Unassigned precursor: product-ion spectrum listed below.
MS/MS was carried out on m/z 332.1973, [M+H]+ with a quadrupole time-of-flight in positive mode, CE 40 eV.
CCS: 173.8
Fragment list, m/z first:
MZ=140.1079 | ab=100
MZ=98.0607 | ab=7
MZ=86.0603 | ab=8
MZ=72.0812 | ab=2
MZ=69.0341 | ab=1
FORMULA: C18H25N3O3
SMILES: CC(C)C(C(=O)N(C)Cc1ccc(C(N)=O)cc1)N1CCCC1=O
NAME: 4-{[N,3-dimethyl-2-(2-oxopyrrolidin-1-yl)butanamido]methyl}benzamide
